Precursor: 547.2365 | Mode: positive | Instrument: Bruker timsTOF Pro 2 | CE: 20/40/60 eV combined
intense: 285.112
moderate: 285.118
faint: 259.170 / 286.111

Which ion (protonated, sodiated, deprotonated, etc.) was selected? [2M+Na]+
What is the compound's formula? C13H15FN4O
